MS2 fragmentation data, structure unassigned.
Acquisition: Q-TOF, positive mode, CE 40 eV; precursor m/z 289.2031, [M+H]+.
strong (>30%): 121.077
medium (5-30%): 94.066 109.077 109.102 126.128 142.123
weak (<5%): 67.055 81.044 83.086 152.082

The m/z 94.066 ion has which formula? C6H8N+. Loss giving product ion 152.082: C9H15N. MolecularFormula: C16H24N4O. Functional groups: urea; pyrazole. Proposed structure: O=C(NC1CCCc2cn[nH]c21)NC1CC12CCCCC2. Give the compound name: 3-{spiro[2.5]octan-1-yl}-1-(4,5,6,7-tetrahydro-1H-indazol-7-yl)urea.
